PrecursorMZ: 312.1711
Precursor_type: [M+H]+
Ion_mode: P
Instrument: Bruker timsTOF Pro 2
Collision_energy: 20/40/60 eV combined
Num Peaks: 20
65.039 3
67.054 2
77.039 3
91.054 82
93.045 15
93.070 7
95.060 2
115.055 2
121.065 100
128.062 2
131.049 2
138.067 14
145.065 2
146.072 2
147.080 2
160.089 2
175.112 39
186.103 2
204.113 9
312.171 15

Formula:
C18H21N3O2
Report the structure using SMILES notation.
COc1ccccc1C1(CNC(=O)c2cnc(C)cn2)CCC1
